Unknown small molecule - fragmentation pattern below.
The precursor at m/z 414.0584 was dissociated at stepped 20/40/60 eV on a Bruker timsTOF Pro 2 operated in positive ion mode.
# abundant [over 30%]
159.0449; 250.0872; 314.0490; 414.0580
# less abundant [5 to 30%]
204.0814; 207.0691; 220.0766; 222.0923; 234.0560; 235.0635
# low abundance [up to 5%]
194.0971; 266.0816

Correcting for [M+H]+, the parent compound comes out at 414.0584 - 1.0073 = 413.0511 Da.
We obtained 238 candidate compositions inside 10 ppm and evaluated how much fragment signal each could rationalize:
C12H12F4N5O5P -0.2 ppm, 100%
C19H12F5NO2S +0.6 ppm, 100%
C19H15N3O4S2 +1.8 ppm, 100%
Rather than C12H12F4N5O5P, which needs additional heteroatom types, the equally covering C19H15N3O4S2 is selected (+1.8 ppm, RDBE 14).
Annotated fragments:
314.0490 C16H12NO4S+, loss of C3H4N2S
250.0872 C16H12NO2+, loss of C3H4N2O2S2
234.0560 C15H8NO2+, loss of C4H8N2O2S2
222.0923 C15H12NO+, loss of C4H4N2O3S2
220.0766 C15H10NO+, loss of C4H6N2O3S2
204.0814 C15H10N+, loss of C4H6N2O4S2
159.0449 C10H7O2+, loss of C9H9N3O2S2
The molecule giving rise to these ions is Cc1c(C(=O)Nc2ccc(S(=O)(=O)Nc3nccs3)cc2)oc2ccccc12 (C19H15N3O4S2).
